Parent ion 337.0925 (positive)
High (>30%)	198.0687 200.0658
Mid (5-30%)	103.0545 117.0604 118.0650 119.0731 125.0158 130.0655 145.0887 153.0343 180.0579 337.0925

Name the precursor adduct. [M+H]+
Identify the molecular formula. C14H16ClF3N2O2
Assigned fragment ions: 180.0579 C10H11ClN+; 145.0887 C10H11N+; 130.0655 C9H8N+; 119.0731 C8H9N+; 118.0650 C8H8N+; 103.0545 C8H7+
Rings/DBs: 6
What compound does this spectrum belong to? (2S)-2-(4-chlorophenyl)-N-[(2S)-1,1,1-trifluoropropan-2-yl]morpholine-4-carboxamide
Output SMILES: CC(NC(=O)N1CCOC(c2ccc(Cl)cc2)C1)C(F)(F)F
Instrument: Bruker timsTOF Pro 2
CE: stepped 20/40/60 eV
Collision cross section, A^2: 173.2
